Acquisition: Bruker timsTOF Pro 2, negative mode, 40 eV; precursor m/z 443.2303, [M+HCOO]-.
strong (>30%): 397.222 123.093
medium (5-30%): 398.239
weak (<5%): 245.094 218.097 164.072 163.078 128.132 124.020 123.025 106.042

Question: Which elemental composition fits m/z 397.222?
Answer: C22H29N4O3-
Question: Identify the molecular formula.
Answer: C22H30N4O3
Question: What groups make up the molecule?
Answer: amide, benzene ring, piperidine, pyrazole
Question: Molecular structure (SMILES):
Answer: CCOc1ccc(C(=O)N2CCC(NC(=O)c3cnn(CC(C)C)c3)CC2)cc1
